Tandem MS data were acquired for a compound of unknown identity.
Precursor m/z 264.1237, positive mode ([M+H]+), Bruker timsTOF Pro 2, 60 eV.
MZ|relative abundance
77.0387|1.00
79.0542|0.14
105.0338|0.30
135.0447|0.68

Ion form [M+H]+; neutral M computed as 264.1237 - 1.0073 = 263.1164.
15 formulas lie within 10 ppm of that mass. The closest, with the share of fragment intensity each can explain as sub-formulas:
C7H17N7O2S -0.1 ppm, 86%
C14H17NO4 +2.5 ppm, 100%
C7H14FN7O3 +8.4 ppm, 86%
Best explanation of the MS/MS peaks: C14H17NO4 (+2.5 ppm, RDBE 7).
Breaking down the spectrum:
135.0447 C8H7O2+, loss of C6H11NO2; methylenedioxybenzyl or methoxybenzoyl
105.0338 C7H5O+, loss of C7H13NO3
79.0542 C6H7+, loss of C8H11NO4
77.0387 C6H5+, loss of C8H13NO4; phenyl
Which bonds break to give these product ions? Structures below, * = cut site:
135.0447 *Cc1ccc2c(c1)OCO2
This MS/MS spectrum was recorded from CN(Cc1ccc2c(c1)OCO2)C(=O)C1CCCO1, which has the formula C14H17NO4.
